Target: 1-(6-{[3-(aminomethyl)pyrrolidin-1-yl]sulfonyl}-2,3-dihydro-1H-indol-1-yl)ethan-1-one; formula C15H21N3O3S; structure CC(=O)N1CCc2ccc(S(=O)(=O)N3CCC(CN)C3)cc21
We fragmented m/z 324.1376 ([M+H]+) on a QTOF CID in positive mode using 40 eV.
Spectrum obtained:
# +++ [>30%]
118.0658, 160.0763
# ++ [5-30%]
82.0655, 224.0385
# + [<5%]
83.0729, 117.0577, 182.0277, 253.0643, 265.1013, 282.1287
CCS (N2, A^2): 172.6
